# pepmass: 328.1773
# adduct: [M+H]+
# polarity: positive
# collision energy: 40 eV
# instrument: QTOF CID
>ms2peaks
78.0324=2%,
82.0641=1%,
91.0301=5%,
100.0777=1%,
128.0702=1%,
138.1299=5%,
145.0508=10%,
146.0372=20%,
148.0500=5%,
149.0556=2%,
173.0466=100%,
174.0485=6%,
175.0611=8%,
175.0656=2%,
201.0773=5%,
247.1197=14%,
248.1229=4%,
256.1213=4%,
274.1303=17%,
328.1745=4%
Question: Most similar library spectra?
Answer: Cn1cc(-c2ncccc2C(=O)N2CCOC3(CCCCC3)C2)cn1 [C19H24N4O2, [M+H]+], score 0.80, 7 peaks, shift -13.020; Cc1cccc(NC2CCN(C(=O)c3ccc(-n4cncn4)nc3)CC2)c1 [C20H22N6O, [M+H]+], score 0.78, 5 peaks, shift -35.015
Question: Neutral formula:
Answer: C17H21N5O2
Question: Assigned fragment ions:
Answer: 173.0466 C8H5N4O+; 138.1299 C9H16N+; 91.0301 C5H3N2+
Question: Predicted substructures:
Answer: amide; pyridine; piperidine
Question: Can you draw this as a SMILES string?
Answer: O=C(c1ccc(-n2cncn2)nc1)N1CCC(OCC2CC2)CC1
